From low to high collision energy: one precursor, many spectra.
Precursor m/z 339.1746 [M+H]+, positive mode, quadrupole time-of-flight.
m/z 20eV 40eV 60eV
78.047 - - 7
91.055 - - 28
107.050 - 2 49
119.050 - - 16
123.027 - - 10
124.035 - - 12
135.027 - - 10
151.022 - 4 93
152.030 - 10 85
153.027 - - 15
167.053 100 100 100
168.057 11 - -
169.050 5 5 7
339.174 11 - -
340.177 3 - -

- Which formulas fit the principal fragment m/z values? 167.053 C9H11OS+, 152.030 C8H8OS+, 151.022 C8H7OS+, 135.027 C8H7S+, 124.035 C7H8S+, 119.050 C8H7O+, 107.050 C7H7O+, 91.055 C7H7+
- Deduce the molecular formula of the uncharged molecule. C17H26N2O3S
- Inferred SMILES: COc1cc(CN(C)C(=O)NCCC2CCCO2)ccc1SC
